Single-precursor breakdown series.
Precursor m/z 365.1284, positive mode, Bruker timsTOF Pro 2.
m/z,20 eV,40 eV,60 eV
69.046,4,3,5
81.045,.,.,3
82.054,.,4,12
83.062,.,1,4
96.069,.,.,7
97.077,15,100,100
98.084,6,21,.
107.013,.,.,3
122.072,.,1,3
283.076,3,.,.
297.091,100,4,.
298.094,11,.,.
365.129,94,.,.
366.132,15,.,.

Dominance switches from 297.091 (C13H17N2O4S+) to 97.077 (C5H9N2+) across the collision energy range.
{"adduct": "[M+H]+", "formula": "C16H20N4O4S", "smiles": "CN1CCN(S(=O)(=O)c2cccc3c2OCCO3)CC1c1ncc[nH]1"}
